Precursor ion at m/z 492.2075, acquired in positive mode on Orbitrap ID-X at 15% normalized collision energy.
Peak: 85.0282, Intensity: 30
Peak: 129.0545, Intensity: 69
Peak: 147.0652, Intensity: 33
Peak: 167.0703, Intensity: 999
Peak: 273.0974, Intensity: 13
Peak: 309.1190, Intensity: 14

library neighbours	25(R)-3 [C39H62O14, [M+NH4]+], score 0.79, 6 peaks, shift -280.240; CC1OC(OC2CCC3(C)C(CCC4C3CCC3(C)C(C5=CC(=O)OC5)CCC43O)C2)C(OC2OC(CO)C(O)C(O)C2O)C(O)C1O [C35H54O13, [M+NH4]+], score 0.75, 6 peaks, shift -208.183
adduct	[M+NH4]+
formula	C21H30O12
precursor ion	C21H34NO12+
class	Organic oxygen compounds > Organooxygen compounds > Carbohydrates and carbohydrate conjugates
smiles	OC1C(Oc2ccc(C(C)=O)cc2OC)OC(COC2OC(C)C(O)C(O)C2O)C(O)C1O
